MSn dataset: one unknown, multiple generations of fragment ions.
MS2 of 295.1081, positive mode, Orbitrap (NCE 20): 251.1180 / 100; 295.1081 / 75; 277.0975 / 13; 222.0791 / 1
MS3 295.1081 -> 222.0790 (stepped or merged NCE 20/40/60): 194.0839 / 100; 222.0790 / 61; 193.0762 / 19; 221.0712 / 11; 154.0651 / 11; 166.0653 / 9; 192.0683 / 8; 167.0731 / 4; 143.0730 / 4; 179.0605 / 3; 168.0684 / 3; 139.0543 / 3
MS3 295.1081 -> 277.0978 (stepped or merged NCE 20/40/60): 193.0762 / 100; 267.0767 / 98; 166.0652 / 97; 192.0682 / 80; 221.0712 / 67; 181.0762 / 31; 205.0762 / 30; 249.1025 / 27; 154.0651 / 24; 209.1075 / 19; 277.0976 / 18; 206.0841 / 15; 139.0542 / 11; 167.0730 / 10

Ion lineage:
C17H15N2O3+ -(C3H5O2)-> C14H10N2O+
C17H15N2O3+ -(H2O)-> C17H13N2O2+
Q: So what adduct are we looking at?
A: [M+H]+
Q: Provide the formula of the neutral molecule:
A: C17H14N2O3
Q: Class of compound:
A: Organoheterocyclic compounds > Quinolines and derivatives > Quinoline carboxylic acids
Q: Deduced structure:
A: CCn1cc(C(=O)O)c(=O)c2ccc(-c3ccncc3)cc21
Q: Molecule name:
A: Rosoxacin
